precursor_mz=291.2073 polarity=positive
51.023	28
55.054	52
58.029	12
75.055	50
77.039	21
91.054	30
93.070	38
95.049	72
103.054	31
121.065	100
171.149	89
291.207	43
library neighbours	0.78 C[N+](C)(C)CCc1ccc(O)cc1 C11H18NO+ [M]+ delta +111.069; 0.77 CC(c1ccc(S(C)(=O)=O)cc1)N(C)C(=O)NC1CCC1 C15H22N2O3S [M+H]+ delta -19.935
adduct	[M+H]+
candidate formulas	C10H26N8S (-0.3 ppm), C14H27FN2O3 (-1.9 ppm), C17H26N2O2 (+2.1 ppm), C15H31O3P (-3.6 ppm), C16H31ClO2 (-4.3 ppm); 6 CHNOPSFCl formulas within 5 ppm
formula	C17H26N2O2
precursor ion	C17H27N2O2+
fragments	171.149 C9H19N2O+, 121.065 C8H9O+, 103.054 C8H7+, 95.049 C6H7O+, 93.070 C7H9+, 91.054 C7H7+, 75.055 C2H7N2O+, 55.054 C4H7+
diagnostic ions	91.054 = benzyl/tropylium, 77.039 = phenyl
smiles	CC(c1cccc(O)c1)N(C)C(=O)NC1CCCCCC1
instrument	Orbitrap ID-X, MSn scans merged into one pseudo-MS2
collision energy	NCE 20/30/40/60 merged
